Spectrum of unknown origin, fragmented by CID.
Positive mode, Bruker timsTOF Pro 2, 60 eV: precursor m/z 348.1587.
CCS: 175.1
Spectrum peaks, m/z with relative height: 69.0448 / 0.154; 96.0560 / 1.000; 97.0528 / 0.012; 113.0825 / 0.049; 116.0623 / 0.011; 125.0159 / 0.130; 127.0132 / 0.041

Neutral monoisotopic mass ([M+H]+): 348.1587 - 1.0073 = 347.1514 Da
60 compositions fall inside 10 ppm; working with C17H22ClN5O (+0.4 ppm; RDBE 9).
Sub-formulas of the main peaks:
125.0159 C7H6Cl+, loss of C10H17N5O; chlorobenzyl
113.0825 C4H9N4+, loss of C13H14ClNO
96.0560 C4H6N3+, loss of C13H17ClN2O
69.0448 C3H5N2+, loss of C14H18ClN3O
Identity: 1-{[1-(3-chlorophenyl)cyclopentyl]methyl}-3-[(1-methyl-1H-1,2,4-triazol-3-yl)methyl]urea, C17H22ClN5O, structure Cn1cnc(CNC(=O)NCC2(c3cccc(Cl)c3)CCCC2)n1.
